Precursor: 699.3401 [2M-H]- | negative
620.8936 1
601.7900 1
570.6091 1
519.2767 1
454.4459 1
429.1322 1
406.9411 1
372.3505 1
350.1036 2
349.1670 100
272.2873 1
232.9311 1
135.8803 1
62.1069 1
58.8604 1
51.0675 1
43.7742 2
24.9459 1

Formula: C20H22N4O2
Fragments: 349.1670 C20H21N4O2-
Instrument: Bruker timsTOF Pro 2
Collision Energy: 20 eV
